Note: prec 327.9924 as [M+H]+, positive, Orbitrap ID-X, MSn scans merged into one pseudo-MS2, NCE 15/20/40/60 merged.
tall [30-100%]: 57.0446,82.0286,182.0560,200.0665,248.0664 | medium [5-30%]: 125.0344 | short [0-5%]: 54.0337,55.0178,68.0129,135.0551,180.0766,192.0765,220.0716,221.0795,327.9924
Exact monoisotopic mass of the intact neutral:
326.9855
Report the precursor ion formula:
C11H11BrN3O4+
Identify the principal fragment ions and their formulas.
248.0664 C11H10N3O4+; 182.0560 C7H8N3O3+; 82.0286 C4H4NO+
m/z 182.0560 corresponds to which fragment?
C7H8N3O3+
Identify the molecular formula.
C11H10BrN3O4
Resolved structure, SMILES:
Cn1c(NC(=O)c2ccc(Br)o2)cc(=O)n(C)c1=O
